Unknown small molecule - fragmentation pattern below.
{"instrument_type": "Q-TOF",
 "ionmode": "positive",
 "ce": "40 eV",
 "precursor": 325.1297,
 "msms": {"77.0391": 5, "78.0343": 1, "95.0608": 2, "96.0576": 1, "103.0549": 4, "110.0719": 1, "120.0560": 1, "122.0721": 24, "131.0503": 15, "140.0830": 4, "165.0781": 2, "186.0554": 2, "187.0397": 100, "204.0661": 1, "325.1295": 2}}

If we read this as [M+H]+, the neutral should be 325.1297 - 1.0073 = 324.1224 Da.
Q: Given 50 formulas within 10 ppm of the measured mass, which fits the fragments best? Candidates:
C17H16N4O3 +0.6 ppm, 100%
C10H16N10OS -1.6 ppm, 100%
C14H17FN4O4 -3.0 ppm, 100%
C12H17ClN8O +3.2 ppm, 100%
C11H17N8O2P +3.7 ppm, 100%
Result: C17H16N4O3 (+0.6 ppm, RDBE 12). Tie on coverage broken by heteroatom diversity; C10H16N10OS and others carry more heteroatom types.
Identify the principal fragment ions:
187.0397 C11H7O3+, loss of C6H10N4
131.0503 C9H7O+, loss of C8H10N4O2
122.0721 C6H8N3+, loss of C11H9NO3
77.0391 C6H5+, loss of C11H12N4O3; phenyl
Fragmentation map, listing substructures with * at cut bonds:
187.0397 *C(=O)c1ccc(Oc2ccccc2)o1
122.0721 *C1CCc2ncnn2C1
77.0391 *c1ccccc1
The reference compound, O=C(NC1CCc2ncnn2C1)c1ccc(Oc2ccccc2)o1, has the formula C17H16N4O3.
Stereo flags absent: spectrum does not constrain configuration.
